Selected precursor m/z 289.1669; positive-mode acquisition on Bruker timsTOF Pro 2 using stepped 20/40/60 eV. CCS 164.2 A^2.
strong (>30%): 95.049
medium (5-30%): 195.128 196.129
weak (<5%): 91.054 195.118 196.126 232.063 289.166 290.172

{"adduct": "[M+H]+", "formula": "C15H20N4O2", "smiles": "CC(=O)Nc1ccn(C2CCN(Cc3ccc(C)o3)C2)n1"}
